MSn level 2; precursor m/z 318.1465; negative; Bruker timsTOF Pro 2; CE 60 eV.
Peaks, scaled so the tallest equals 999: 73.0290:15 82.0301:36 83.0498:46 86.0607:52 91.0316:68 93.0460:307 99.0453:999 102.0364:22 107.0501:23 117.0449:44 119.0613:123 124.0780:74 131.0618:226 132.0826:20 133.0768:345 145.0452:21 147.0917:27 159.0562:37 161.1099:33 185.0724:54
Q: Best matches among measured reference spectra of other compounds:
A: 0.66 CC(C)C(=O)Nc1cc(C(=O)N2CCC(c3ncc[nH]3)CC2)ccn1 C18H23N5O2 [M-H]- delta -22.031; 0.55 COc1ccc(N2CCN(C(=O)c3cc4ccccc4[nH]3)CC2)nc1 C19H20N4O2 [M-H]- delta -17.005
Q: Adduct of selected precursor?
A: [M-H]-
Q: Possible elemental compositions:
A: C16H21N3O4 (+1.8 ppm), C16H21F4NO (-6.7 ppm), C16H24ClF2NO (+7.3 ppm); 30 CHNOPSFCl formulas within 10 ppm
Q: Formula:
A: C16H21N3O4
Q: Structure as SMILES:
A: O=C(O)c1cccc(N2CCCC(C(=O)N3CCOCC3)C2)n1
